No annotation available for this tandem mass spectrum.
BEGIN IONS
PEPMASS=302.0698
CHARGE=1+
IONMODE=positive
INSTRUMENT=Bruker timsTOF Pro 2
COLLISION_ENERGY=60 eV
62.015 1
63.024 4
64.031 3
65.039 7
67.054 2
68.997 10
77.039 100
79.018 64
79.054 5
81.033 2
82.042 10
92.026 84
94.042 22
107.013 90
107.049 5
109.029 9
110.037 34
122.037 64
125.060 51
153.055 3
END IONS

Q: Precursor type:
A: [M+H]+
Q: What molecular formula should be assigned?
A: C12H15NO6S
Q: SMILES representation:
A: COc1ccc(S(=O)(=O)N2CC(C(=O)O)C2)c(OC)c1
